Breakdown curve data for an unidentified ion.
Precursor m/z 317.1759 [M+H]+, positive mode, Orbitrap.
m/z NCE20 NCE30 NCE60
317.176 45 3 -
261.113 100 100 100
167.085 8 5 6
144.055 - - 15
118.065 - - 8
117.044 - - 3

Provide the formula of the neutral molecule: C20H20N4
Elucidated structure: n1c2ccccc2nc2nc(-c3ccc(C)cc3)n(C(C)CC)c12
